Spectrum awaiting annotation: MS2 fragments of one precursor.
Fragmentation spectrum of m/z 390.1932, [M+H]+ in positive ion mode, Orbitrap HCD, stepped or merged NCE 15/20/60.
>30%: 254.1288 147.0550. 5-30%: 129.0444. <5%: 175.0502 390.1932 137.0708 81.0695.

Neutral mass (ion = [M+H]+): 390.1932 - 1.0073 = 389.1859 Da.
Entry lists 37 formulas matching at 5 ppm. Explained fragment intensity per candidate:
C19H24FN5O3 -1.0 ppm, 100%
C22H23N5O2 +1.9 ppm, 100%
C20H28N3O3P -2.3 ppm, 100%
Rather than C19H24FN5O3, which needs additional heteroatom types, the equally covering C22H23N5O2 is selected (+1.9 ppm, RDBE 14).
So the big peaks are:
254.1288 C15H16N3O+, loss of C7H8N2O
147.0550 C8H7N2O+, loss of C14H17N3O
129.0444 C8H5N2+, loss of C14H19N3O2
Substructure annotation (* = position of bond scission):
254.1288 *CC1CCN(C(=O)c2cnc3ccccc3n2)CC1
147.0550 *COc1ccc(C2CC2)nn1
129.0444 *c1cnc2ccccc2n1
Answer: C22H23N5O2, O=C(c1cnc2ccccc2n1)N1CCC(COc2ccc(C3CC3)nn2)CC1
